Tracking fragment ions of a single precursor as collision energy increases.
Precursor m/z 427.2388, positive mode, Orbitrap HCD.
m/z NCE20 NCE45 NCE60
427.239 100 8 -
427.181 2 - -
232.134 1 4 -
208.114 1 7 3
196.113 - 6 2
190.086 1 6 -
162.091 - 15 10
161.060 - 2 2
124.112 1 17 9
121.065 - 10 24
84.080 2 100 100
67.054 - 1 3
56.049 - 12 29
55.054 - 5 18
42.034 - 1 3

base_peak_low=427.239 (C25H32FN2O3+); base_peak_high=84.080 (C5H10N+)
Adduct	[M+H]+
Formula	C25H31FN2O3
Smiles	COc1cccc(CC(=O)N2CCC(N3CCC(Oc4ccccc4F)CC3)CC2)c1
